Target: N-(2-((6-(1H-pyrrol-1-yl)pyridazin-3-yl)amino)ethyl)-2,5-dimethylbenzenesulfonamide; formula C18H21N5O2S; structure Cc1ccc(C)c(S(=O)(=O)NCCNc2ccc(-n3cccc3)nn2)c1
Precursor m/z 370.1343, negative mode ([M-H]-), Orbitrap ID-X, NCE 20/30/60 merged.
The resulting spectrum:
63.9617 2 O2S-
66.0342 6 C4H4N-
78.9727 6 HNO2S-
79.9804 10 H2NO2S-
120.0809 12
159.0663 31 C8H7N4-
184.0423 100
370.1321 55 C18H20N5O2S-
